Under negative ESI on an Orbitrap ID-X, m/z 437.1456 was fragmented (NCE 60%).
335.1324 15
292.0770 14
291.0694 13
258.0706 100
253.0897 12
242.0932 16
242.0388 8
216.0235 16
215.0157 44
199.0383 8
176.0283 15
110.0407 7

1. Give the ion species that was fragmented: [M-H]-
2. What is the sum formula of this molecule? C23H23FN4O2S
3. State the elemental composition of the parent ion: C23H22FN4O2S-
4. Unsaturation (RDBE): 14
5. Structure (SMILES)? CCC(SC1=Nc2ccccc2C2=NC(C(C)C)C(=O)N12)C(=O)Nc1ccc(F)cc1
